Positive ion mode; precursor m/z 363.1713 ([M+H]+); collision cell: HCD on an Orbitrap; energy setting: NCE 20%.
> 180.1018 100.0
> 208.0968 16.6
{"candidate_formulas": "C19H23FN2O4 (-0.4 ppm), C22H22N2O3 (+2.7 ppm), C13H29Cl2FN4O2 (-3.1 ppm), C16H24F2N2O5 (-3.6 ppm), C12H20F6N6 (-3.7 ppm); 38 CHNOPSFCl formulas within 5 ppm", "formula": "C19H23FN2O4", "fragments": "208.0968 C11H14NO3+, 180.1018 C10H14NO2+", "groups": "amide; imide; benzene ring; aryl fluoride", "smiles": "CCOc1cc(F)ccc1NC(=O)C(C)N1C(=O)C2CCCCC2C1=O"}
